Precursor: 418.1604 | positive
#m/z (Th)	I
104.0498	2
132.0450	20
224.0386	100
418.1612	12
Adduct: [M+H]+
Neutral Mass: 417.1522
Formula: C21H24FN3O3S
Smiles: O=C(c1ccc(N2CCCS2(=O)=O)cc1)N1CCC(Nc2ccc(F)cc2)CC1
Instrument: Bruker timsTOF Pro 2
Collision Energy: stepped 20/40/60 eV
Ccs: 207.0
